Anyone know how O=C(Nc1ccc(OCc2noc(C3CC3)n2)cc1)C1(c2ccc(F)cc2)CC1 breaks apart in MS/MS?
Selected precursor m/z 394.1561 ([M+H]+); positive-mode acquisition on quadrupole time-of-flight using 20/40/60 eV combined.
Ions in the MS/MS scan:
strong (>30%): 135.0610 326.1311 115.0547
medium (5-30%): 394.1568 133.0454 109.0453 163.0602 162.0672 285.1042 230.0933
Ion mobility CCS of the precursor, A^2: 204.7
